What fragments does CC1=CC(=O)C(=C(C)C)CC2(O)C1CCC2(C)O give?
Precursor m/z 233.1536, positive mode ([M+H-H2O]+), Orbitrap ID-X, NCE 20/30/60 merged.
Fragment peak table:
m/z 43.0177, Int. 1.00 / m/z 91.0538, Int. 0.30 / m/z 99.0801, Int. 0.69 / m/z 105.0695, Int. 0.34 / m/z 119.0851, Int. 0.24 / m/z 145.1009, Int. 0.27 / m/z 147.0800, Int. 0.35 / m/z 175.1116, Int. 0.60 / m/z 187.1479, Int. 0.31 / m/z 191.1429, Int. 0.26 / m/z 215.1430, Int. 0.61 / m/z 233.1535, Int. 0.86
